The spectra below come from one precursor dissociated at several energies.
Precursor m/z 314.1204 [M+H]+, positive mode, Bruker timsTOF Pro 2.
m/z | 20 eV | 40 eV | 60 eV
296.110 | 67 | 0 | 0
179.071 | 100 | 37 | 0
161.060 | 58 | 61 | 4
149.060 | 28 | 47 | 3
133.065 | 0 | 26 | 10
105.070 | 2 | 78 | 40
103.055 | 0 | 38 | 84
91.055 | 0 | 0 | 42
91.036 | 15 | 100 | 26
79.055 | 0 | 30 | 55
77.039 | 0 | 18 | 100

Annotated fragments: 296.110 C15H16F2NO3+, 161.060 C10H9O2+, 149.060 C9H9O2+, 133.065 C9H9O+, 105.070 C8H9+, 103.055 C5H8FO+, 91.036 C4H5F2+, 77.039 C6H5+
Molecular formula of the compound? C15H17F2NO4
SMILES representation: COc1cc(C(=O)O)ccc1CCNC(=O)C1(C)CC1(F)F
